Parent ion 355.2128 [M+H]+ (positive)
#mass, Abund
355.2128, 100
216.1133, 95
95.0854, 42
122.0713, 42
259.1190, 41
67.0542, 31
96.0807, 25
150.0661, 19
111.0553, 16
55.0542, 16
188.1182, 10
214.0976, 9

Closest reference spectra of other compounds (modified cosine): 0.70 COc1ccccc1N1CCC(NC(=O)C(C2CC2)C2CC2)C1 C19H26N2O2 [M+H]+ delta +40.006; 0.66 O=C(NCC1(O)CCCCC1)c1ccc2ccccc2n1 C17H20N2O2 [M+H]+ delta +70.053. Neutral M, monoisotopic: 354.2056. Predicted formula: C20H26N4O2. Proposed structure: O=C(C1CCCC2CC21)N1CCC2(C1)CN(c1ncc3c(n1)COC3)C2. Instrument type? Orbitrap ID-X, MSn scans merged into one pseudo-MS2. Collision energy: stepped or merged NCE 20/40/45/60.
